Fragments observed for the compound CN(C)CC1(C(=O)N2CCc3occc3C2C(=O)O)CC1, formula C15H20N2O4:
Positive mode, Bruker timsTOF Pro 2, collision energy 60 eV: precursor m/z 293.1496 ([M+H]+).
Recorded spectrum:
strong (>30%): 110.0604 [C6H8NO+] 122.0604 [C7H8NO+]
medium (5-30%): 77.0388 [C6H5+] 80.0499 [C5H6N+] 94.0656 [C6H8N+] 95.0498 [C6H7O+] 120.0445 [C7H6NO+]
